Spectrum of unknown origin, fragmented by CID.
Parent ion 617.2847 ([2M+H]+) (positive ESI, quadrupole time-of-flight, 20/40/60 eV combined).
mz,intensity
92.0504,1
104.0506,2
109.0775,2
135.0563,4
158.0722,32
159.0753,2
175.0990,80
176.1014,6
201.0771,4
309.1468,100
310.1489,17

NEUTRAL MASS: 308.1386
PRECURSOR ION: C32H33N12O2+
FORMULA: C16H16N6O
SMILES: [nH]1nc(-c2ccccc2)nc1CNC(=O)NCc1cccnc1
